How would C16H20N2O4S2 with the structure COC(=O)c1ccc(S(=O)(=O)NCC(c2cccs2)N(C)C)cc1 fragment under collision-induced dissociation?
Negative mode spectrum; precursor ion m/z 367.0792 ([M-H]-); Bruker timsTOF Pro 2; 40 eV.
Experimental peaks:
151.041 (Intensität 1.000) 199.008 (Intensität 0.655) [C8H7O4S-] 135.045 (Intensität 0.361) [C8H7O2-] 196.041 (Intensität 0.100) 164.076 (Intensität 0.064)
214.053 (Intensität 0.051) [C9H12NO3S-] 63.962 (Intensität 0.028) [O2S-] 149.049 (Intensität 0.025) 92.026 (Intensität 0.024) [C6H4O-]
CCS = 189.6
